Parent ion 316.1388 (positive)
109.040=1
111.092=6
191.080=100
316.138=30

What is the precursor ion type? [M+H]+
Monoisotopic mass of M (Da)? 315.1307
Formulas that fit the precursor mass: C15H20ClF2N3 (+0.4 ppm), C14H21NO7 (-0.9 ppm), C13H16F3N5O (+2.6 ppm), C12H26FNO3S2 (-7.3 ppm); 35 CHNOPSFCl formulas within 10 ppm
Anyone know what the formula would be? C13H16F3N5O
What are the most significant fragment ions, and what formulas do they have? 191.080 C8H10F3N2+, 111.092 C6H11N2+
Unsaturation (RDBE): 7
In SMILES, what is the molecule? Cc1cc(C(=O)NC(c2c(C)nn(C)c2C)C(F)(F)F)[nH]n1
Instrument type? Bruker timsTOF Pro 2
Collision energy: 20 eV
CCS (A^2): 170.5
